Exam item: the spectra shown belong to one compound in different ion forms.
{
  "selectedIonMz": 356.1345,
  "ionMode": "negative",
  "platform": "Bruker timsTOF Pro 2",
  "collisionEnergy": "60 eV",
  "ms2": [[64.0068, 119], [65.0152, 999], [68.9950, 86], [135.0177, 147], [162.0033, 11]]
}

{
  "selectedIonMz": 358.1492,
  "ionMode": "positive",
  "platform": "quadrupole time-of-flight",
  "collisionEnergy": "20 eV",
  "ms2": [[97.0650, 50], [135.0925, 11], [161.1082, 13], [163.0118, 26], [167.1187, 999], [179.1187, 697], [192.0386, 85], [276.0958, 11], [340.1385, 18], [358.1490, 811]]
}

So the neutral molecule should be 357.1418 from 356.1345 as [M-H]-; 357.1419 from 358.1492 as [M+H]+.
Which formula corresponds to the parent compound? C15H18F3N5O2
What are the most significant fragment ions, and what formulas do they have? from the [M-H]- precursor, 135.0177 C4H2F3N2-, 68.9950 CF3-, 64.0068 C3N2-
Which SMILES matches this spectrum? Cn1nccc1C1OCCCC1CNC(=O)c1cc(C(F)(F)F)n[nH]1
Can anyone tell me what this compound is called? N-{[(2R,3S)-2-(1-methyl-1H-pyrazol-5-yl)oxan-3-yl]methyl}-3-(trifluoromethyl)-1H-pyrazole-5-carboxamide
